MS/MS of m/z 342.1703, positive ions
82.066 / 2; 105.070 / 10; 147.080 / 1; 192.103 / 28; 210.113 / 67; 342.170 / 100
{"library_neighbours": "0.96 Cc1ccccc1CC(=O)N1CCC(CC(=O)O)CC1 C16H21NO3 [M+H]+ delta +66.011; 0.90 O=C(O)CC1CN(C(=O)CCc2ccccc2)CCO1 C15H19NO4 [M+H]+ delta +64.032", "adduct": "[M+H]+", "candidate_formulas": "C20H23NO4 (+0.9 ppm), C15H26F3NO2S (-1.8 ppm), C13H28FN3O2S2 (+6.8 ppm), C12H24FN3O7 (+9.4 ppm); 41 CHNOPSFCl formulas within 10 ppm", "formula": "C20H23NO4", "smiles": "O=C(C(C)c1ccccc1)N1CCC(Cc2occc2C(=O)O)CC1", "instrument": "Bruker timsTOF Pro 2", "collision_energy": "20 eV", "ccs": "182.3"}
